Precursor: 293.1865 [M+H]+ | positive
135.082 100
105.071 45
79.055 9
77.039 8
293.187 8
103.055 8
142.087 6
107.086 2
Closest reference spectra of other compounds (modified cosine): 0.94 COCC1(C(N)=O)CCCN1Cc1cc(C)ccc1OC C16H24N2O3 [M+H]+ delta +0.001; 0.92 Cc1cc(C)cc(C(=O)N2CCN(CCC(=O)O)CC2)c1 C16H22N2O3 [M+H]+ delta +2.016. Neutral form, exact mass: 292.1787. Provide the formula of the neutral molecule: C16H24N2O3. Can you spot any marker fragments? 77.039 = phenyl. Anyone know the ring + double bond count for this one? 6. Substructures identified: amide, methoxy, primary amine, benzene ring. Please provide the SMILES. COc1cc(C)ccc1CNC(=O)C1(CN)CCOCC1. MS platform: Bruker timsTOF Pro 2. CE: stepped 20/40/60 eV. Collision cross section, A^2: 172.4.
